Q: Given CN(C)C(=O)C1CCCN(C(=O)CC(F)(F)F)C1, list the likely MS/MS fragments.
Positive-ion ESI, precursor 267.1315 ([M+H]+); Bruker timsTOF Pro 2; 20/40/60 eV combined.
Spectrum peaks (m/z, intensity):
267.132(100) (C11H18F3N2O2+) / 222.075(71) (C9H11F3NO2+) / 112.076(58) (C6H10NO+) / 84.081(33) (C5H10N+) / 194.080(23) (C8H11F3NO+) / 111.006(7) (C3H2F3O+) / 94.066(2) (C6H8N+) / 83.011(2) (C2H2F3+)
